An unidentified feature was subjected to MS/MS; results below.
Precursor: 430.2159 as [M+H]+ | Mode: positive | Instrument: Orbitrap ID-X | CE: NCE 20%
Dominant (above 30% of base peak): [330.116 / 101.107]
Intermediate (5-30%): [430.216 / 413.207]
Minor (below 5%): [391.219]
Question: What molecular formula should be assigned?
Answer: C23H31N3O3S
Question: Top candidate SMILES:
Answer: CN1CCN(C(=O)c2c(NC(=O)c3ccco3)sc3c2CCC(C(C)(C)C)C3)CC1
